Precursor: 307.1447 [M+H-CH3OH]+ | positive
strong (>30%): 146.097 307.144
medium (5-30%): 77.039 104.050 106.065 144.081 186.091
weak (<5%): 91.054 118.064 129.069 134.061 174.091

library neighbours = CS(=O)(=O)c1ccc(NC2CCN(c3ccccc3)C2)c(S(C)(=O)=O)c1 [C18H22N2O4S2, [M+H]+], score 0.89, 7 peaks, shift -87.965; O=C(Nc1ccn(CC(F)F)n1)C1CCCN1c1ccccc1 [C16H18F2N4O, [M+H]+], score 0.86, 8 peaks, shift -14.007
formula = C20H22N2O3
diagnostic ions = 91.054 = benzyl/tropylium, 77.039 = phenyl
groups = amide; lactam; methoxy; benzene ring
smiles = COCc1ccccc1C(=O)NC1CCCN(c2ccccc2)C1=O
instrument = Bruker timsTOF Pro 2
collision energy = stepped 20/40/60 eV
ccs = 174.6
